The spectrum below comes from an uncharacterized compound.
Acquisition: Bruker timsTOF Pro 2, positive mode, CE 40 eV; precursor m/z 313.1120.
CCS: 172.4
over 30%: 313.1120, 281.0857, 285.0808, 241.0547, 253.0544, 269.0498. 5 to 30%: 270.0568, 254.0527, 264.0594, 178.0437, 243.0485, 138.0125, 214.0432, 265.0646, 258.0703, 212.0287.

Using [M+H]+, the arithmetic 313.1120 - 1.0073 gives 312.1047 Da for M.
Against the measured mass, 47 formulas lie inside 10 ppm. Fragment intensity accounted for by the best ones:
C16H16N4OS +0.8 ppm, 98%
C15H18ClFN2O2 +2.1 ppm, 90%
C14H18FN2O3P +2.6 ppm, 94%
C8H20N6O3S2 +2.9 ppm, 86%
C16H16N4OS explains the most fragment signal, so it is taken as the formula (+0.8 ppm, 11 rings plus double bonds).
Peak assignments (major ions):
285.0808 C14H13N4OS+, loss of ethylene (C2H4)
281.0857 C15H13N4S+, loss of methanol (CH4O)
270.0568 C13H10N4OS+, loss of C3H7
269.0498 C13H9N4OS+, loss of C3H8
264.0594 C15H10N3S+, loss of CH7NO
253.0544 C13H9N4S+, loss of C3H8O
241.0547 C12H9N4S+, loss of C4H8O
214.0432 C11H8N3S+, loss of C5H9NO
138.0125 C5H4N3S+, loss of C11H13NO
Solution: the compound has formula C16H16N4OS and SMILES COC1CCN(c2ncnc3c(-c4ccccc4)nsc23)C1.
